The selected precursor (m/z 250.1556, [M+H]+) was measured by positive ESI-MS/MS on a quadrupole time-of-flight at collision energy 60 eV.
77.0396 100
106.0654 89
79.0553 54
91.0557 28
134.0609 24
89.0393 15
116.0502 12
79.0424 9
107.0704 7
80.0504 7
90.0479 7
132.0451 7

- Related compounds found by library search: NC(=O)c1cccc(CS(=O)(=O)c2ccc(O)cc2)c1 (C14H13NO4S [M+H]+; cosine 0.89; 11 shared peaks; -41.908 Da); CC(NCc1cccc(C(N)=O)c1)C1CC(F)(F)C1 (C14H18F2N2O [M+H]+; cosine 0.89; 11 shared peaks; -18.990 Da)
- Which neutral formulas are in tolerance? C10H20FN3O3 (-2.2 ppm), C13H19N3O2 (+2.4 ppm), C11H24NO3P (-4.2 ppm), C12H24ClNO2 (-4.9 ppm), C8H20ClN7 (+5.8 ppm)
- Chemical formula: C13H19N3O2
- Label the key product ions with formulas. 134.0609 C8H8NO+; 106.0654 C7H8N+; 91.0557 C7H7+; 79.0553 C6H7+; 77.0396 C6H5+
- Are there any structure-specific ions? 91.0557 = benzyl/tropylium, 77.0396 = phenyl
- Can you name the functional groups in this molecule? amide; urea; benzene ring
- Report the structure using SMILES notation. CC(C)NC(=O)N(C)Cc1cccc(C(N)=O)c1
